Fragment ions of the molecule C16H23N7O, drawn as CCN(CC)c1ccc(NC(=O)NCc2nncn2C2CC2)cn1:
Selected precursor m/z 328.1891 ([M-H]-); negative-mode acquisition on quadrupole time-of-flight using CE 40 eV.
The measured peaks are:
135.0806 999
120.0559 433 C6H6N3-
164.1202 156 C9H14N3-
120.0608 137
Ion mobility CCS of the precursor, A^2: 186.6
